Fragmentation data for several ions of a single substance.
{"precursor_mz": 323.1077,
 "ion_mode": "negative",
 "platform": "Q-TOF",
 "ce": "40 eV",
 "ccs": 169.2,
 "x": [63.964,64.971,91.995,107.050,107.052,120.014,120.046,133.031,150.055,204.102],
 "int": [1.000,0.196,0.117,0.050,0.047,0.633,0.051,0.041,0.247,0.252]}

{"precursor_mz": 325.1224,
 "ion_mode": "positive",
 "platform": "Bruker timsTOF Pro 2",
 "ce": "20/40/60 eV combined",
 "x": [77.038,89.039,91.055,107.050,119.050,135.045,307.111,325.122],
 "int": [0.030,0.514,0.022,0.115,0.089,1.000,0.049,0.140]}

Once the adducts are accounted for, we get 324.1150 from 323.1077 as [M-H]-; 324.1151 from 325.1224 as [M+H]+.
1. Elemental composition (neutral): C15H20N2O4S
2. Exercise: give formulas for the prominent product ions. from the [M-H]- precursor, 204.102 C12H14NO2-; 150.055 C8H8NO2-; 120.014 C3H6NO2S-; 64.971 HO2S-; 63.964 O2S-
3. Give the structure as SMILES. c1ccc(CO)cc1C(=O)N1CCC(S(=O)(=O)NC2CC2)C1
